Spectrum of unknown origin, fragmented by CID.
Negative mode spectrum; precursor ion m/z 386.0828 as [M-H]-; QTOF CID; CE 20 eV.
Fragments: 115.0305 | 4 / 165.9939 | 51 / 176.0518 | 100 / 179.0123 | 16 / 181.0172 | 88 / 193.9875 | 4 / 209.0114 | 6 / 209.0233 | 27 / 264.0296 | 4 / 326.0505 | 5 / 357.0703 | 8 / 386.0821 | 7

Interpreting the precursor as [M-H]- gives M = 386.0828 + 1.0073, i.e. 387.0901 Da.
Formula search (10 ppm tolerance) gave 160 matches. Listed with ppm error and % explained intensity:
C11H14F5N7OS 0.0 ppm, 100%
C15H18FN3O6S +0.1 ppm, 100%
C13H12F3N7O4 -0.5 ppm, 100%
C18H15ClFN5O2 +0.6 ppm, 100%
C17H15FN5O3P +1.1 ppm, 100%
On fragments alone C18H15ClFN5O2 and C13H12F3N7O4 are a draw. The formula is C18H15ClFN5O2 (+0.6 ppm, RDBE 13).
MS2 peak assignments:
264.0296 C10H7ClN5O2-, loss of C8H7F
209.0233 C8H6ClN4O-, loss of C10H8FNO
179.0123 C7H4ClN4-, loss of C11H10FNO2
176.0518 C10H7FNO-, loss of C8H7ClN4O
Fragments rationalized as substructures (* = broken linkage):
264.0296 *C(*)NC(=O)c1cc(Cl)c(-n2cnnn2)cc1OC
209.0233 *c1cc(Cl)c(-n2cnnn2)cc1OC
179.0123 *c1cc(Cl)c(-n2cnnn2)cc1*
176.0518 *C(=O)NC1CC1c1cccc(F)c1
Identified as COc1cc(-n2cnnn2)c(Cl)cc1C(=O)NC1CC1c1cccc(F)c1 (molecular formula C18H15ClFN5O2).
